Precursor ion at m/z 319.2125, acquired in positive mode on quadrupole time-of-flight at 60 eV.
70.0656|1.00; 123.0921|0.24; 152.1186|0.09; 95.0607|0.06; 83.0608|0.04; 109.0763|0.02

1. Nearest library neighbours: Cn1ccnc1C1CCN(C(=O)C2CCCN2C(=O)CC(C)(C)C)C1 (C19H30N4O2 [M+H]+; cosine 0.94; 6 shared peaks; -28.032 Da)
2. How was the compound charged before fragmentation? [M+H]+
3. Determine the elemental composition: C17H26N4O2
4. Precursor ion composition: C17H27N4O2+
5. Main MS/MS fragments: 152.1186 C8H14N3+; 123.0921 C7H11N2+; 70.0656 C4H8N+
6. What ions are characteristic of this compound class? 70.0656 = pyrrolinium (proline/pyrrolidine immonium)
7. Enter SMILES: CCCC(=O)N1CCCC1C(=O)N1CCC(c2nccn2C)C1
8. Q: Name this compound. 1-{2-[3-(1-methyl-1H-imidazol-2-yl)pyrrolidine-1-carbonyl]pyrrolidin-1-yl}butan-1-one
